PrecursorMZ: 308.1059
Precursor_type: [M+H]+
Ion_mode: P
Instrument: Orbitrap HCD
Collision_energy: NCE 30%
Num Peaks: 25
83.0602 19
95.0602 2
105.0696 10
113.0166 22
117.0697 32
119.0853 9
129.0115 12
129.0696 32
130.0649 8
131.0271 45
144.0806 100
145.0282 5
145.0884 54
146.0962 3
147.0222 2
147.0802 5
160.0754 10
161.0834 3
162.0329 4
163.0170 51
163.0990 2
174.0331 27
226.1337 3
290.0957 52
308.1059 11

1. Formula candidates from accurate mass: C12H19F2N3S2 (-0.7 ppm), C14H17N3O3S (-1.4 ppm), C9H20F2NO6P (-3.3 ppm); 25 CHNOPSFCl formulas within 5 ppm
2. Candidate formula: C14H17N3O3S
3. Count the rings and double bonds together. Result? 8
4. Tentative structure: Cn1cnc(S(=O)(=O)NCC2Cc3ccccc3CO2)c1
